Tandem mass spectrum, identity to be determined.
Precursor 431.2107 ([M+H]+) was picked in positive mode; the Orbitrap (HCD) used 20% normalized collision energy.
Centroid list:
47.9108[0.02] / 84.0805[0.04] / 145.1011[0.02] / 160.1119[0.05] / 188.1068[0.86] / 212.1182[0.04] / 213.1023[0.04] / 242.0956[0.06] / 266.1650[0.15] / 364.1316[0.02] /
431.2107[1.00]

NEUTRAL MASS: 430.2039
PRECURSOR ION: C22H31N4O3S+
FRAGMENTS: 266.1650 C17H20N3+; 242.0956 C10H16N3O2S+; 188.1068 C12H14NO+
DIAGNOSTIC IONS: 84.0805 = tetrahydropyridinium (piperidine type)
FORMULA: C22H30N4O3S
RDBE: 10
GROUPS: amide, sulfonamide, benzene ring, piperidine, pyrazole
SMILES: Cc1nn(Cc2ccc(C(=O)NCC3CC3)cc2)c(C)c1S(=O)(=O)N1CCCCC1
NAME: N-(CYCLOPROPYLMETHYL)-4-{[3,5-DIMETHYL-4-(PIPERIDINE-1-SULFONYL)-1H-PYRAZOL-1-YL]METHYL}BENZAMIDE
